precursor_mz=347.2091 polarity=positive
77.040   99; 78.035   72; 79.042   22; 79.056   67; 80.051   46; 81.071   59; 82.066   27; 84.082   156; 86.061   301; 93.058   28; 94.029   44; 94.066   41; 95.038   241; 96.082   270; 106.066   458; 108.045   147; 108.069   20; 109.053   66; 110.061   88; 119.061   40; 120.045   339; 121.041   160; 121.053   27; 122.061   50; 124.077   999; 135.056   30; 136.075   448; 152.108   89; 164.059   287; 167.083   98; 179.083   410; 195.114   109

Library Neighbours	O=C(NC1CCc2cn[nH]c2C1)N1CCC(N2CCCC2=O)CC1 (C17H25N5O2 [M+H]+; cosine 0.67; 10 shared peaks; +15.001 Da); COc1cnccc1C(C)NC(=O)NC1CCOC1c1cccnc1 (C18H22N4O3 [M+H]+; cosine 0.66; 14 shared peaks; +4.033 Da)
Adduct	[M+H]+
Neutral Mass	346.2005
Formula	C18H26N4O3
Fragments	179.083 C9H11N2O2+, 164.059 C8H8N2O2+, 124.077 C7H10NO+, 121.041 C6H5N2O+, 120.045 C7H6NO+, 106.066 C7H8N+, 96.082 C6H10N+, 86.061 C4H8NO+
Groups	lactam; methoxy; urea; pyridine; piperidine
Smiles	COc1cnccc1C(C)NC(=O)N1CCC(N2CCCC2=O)CC1
Instrument	Bruker timsTOF Pro 2
Collision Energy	60 eV
Ccs	182.0
